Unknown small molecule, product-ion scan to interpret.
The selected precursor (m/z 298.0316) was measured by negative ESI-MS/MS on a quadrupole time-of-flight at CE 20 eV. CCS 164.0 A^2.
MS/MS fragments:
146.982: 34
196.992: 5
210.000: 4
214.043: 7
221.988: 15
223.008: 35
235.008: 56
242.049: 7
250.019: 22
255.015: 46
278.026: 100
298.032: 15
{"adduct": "[M-H]-", "formula": "C11H8ClF2N5O", "name": "4-chloro-2,5-difluoro-N-[1-(1H-1,2,3,4-tetrazol-5-yl)cyclopropyl]benzamide", "smiles": "O=C(NC1(c2nnn[nH]2)CC1)c1cc(F)c(Cl)cc1F"}
